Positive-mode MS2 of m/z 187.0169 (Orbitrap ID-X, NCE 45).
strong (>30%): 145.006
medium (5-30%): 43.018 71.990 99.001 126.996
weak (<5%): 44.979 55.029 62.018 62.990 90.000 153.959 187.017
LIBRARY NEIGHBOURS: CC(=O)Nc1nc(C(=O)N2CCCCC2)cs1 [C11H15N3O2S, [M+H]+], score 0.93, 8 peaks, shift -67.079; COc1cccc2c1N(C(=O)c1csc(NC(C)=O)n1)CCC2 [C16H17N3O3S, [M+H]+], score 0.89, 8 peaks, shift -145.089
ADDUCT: [M+H]+
FORMULA: C6H6N2O3S
FRAGMENTS: 145.006 C4H5N2O2S+, 126.996 C4H3N2OS+, 99.001 C3H3N2S+, 43.018 C2H3O+
SMILES: OC(=O)c1csc(NC(C)=O)n1
